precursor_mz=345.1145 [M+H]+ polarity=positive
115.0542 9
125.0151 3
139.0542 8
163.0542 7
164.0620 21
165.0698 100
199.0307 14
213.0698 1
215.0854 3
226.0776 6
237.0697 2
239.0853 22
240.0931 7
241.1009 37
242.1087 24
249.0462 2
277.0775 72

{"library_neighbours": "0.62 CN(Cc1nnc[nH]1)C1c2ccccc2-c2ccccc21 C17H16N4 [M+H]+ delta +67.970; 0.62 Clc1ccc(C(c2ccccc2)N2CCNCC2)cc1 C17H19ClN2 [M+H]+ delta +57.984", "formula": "C22H17ClN2", "precursor_ion": "C22H18ClN2+", "fragments": "277.0775 C19H14Cl+; 241.1009 C19H13+; 165.0698 C13H9+", "diagnostic_ions": "125.0151 = chlorobenzyl", "class": "Triphenyl compounds", "groups": "benzene ring, imidazole, aryl chloride", "smiles": "Clc1ccccc1C(c1ccccc1)(c1ccccc1)n1ccnc1", "name": "clotrimazole", "instrument": "Orbitrap ID-X, MSn scans merged into one pseudo-MS2", "collision_energy": "NCE 20/30/40/60 merged"}
